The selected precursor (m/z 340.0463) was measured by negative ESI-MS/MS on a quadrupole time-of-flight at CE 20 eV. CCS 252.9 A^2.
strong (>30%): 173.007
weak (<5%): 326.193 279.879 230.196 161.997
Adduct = [M-H]-
Formula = C15H13F2NO4S
Precursor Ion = C15H12F2NO4S-
Smiles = Cc1ccc(S(=O)(=O)NC(C(=O)O)c2ccccc2F)cc1F
